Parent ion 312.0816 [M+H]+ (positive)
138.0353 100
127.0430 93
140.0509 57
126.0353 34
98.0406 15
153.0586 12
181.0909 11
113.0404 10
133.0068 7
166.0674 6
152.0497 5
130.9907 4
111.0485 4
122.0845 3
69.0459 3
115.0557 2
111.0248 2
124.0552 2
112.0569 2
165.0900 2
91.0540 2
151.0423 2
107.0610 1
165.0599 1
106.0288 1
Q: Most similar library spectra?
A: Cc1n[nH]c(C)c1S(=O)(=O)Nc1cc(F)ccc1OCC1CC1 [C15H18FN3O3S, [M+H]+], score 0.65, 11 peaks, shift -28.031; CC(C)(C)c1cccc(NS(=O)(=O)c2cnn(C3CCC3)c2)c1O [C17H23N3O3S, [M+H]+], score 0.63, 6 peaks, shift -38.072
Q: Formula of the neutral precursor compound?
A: C13H14FN3O3S
Q: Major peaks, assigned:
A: 140.0509 C7H7FNO+; 138.0353 C7H5FNO+; 133.0068 C3H5N2O2S+; 130.9907 C3H3N2O2S+; 126.0353 C6H5FNO+; 113.0404 C6H6FO+; 98.0406 C5H5FN+
Q: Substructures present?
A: aniline nitrogen, sulfonamide, benzene ring, pyrazole, aryl fluoride
Q: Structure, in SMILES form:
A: O=S(=O)(Nc1cc(F)ccc1OCC1CC1)c1cn[nH]c1
Q: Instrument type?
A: Bruker timsTOF Pro 2
Q: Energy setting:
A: 40 eV
Q: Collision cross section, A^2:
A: 252.9
